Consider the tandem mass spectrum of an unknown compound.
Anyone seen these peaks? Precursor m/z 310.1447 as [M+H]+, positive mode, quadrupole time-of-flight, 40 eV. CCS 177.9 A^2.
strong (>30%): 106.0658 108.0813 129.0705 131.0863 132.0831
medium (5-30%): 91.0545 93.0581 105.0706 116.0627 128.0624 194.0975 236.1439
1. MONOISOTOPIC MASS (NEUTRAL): 309.1365
2. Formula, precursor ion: C19H20NO3+
3. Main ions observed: 132.0831 C9H10N+, 131.0863 C10H11+, 129.0705 C10H9+, 128.0624 C10H8+, 108.0813 C7H10N+, 106.0658 C7H8N+, 93.0581 C6H7N+, 91.0545 C7H7+
4. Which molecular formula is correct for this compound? C19H19NO3
5. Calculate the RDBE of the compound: 11
6. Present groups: carboxylic acid, amide, benzene ring
7. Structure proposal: O=C(O)Cc1cccc(NC(=O)Cc2cccc(C3CC3)c2)c1
